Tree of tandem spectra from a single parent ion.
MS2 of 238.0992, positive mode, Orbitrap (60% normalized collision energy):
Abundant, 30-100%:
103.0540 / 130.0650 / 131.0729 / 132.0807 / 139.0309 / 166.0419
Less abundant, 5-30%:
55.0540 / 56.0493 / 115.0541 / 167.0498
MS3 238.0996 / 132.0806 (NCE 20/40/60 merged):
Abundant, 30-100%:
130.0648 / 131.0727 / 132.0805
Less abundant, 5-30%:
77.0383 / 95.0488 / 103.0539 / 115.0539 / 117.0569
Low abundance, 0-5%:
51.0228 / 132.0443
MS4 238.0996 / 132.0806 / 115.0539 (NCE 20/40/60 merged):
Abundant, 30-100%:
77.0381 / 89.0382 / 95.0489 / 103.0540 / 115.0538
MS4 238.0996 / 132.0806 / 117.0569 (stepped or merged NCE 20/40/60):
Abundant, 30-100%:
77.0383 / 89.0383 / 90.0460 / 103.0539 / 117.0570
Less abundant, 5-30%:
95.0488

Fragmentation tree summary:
C13H17ClNO+, minus C4H7ClO gives C9H10N+, minus H3N gives C9H7+
C13H17ClNO+, minus C4H7ClO gives C9H10N+, minus CH3 gives C8H7N+
adduct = [M+H-H2O]+
formula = C13H18ClNO2
name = Radafaxine
smiles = c1c(Cl)cccc1C1(O)OCC(C)(C)NC1C
